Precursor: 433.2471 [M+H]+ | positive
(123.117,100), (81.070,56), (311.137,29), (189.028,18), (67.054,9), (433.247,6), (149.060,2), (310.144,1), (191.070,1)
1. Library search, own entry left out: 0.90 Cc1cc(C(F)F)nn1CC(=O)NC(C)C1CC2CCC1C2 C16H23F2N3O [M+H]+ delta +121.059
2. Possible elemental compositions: C22H32F4N2O2 (-0.4 ppm), C23H36F3O2P (-1.6 ppm), C18H39F2N2O3PS (+2.6 ppm), C25H34F2N2S (-2.9 ppm), C12H36N10O3S2 (-3.5 ppm); 48 CHNOPSFCl formulas within 5 ppm
3. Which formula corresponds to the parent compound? C22H32F4N2O2
4. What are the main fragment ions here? 311.137 C13H19F4N2O2+, 189.028 C4H5F4N2O2+, 123.117 C9H15+, 81.070 C6H9+, 67.054 C5H7+
5. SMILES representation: CC(NC(=O)C(F)(F)C(F)(F)C(=O)NC(C)C1CC2CCC1C2)C1CC2CCC1C2
6. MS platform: Orbitrap ID-X
7. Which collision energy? NCE 30
